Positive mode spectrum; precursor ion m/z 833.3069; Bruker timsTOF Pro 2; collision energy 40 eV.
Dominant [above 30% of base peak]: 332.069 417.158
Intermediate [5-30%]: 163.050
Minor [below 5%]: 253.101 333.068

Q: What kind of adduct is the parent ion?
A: [2M+H]+
Q: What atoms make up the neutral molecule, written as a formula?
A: C18H23F3N4O2S
Q: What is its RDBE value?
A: 8
Q: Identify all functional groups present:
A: aniline nitrogen, sulfonamide, benzene ring, piperidine, imidazole, trifluoromethyl
Q: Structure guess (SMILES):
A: Cc1ccc(S(=O)(=O)N2CCCCC2)cc1NCc1nccn1CC(F)(F)F
Q: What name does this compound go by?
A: 2-methyl-5-(piperidine-1-sulfonyl)-N-{[1-(2,2,2-trifluoroethyl)-1H-imidazol-2-yl]methyl}aniline
